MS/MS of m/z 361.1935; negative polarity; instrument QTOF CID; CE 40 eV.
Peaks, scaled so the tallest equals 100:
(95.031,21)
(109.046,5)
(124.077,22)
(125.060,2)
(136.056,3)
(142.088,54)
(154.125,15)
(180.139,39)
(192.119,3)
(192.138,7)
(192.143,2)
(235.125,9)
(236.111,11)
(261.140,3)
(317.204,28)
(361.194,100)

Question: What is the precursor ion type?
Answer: [M-H]-
Question: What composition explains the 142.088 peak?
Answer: C7H12NO2-
Question: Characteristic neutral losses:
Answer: CO2 (carbon dioxide) to 317.204
Question: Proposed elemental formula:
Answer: C20H27FN2O3
Question: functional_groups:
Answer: carboxylic acid, amide, tertiary amine, benzene ring, piperidine, aryl fluoride
Question: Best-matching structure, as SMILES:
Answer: C(c1cccc(F)c1)N1CCCC(C(=O)NC2CCC(C(=O)O)CC2)C1
